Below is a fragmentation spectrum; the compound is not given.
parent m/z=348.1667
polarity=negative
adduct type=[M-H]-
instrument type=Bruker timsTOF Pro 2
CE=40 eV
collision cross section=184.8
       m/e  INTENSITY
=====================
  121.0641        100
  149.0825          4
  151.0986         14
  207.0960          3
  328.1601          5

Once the [M-H]- adduct is accounted for, M = 348.1667 + 1.0073 = 349.1740 Da.
Elemental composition C17H24FN5S (+0.9 ppm, RDBE 8), picked from 34 formulas within 10 ppm.
MS2 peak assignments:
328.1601 C17H22N5S-, loss of hydrogen fluoride (FH)
207.0960 C11H15N2S-, loss of C6H8FN3
151.0986 C7H11N4-, loss of C10H12FNS
149.0825 C7H9N4-, loss of C10H14FNS
121.0641 C6H7N3-, loss of C11H16FN2S
Fragment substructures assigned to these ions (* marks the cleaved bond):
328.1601 *C1CC(CN(C)Cc2nc(C3CC3)n[nH]2)N(Cc2cccs2)C1
207.0960 *C1CC(CN(*)C)N(Cc2cccs2)C1
151.0986 *N(C)Cc1nc(C2CC2)n[nH]1
149.0825 *N(C)Cc1nc(C2CC2)n[nH]1
ID: CN(Cc1nc(C2CC2)n[nH]1)CC1CC(F)CN1Cc1cccs1  FORMULA: C17H24FN5S
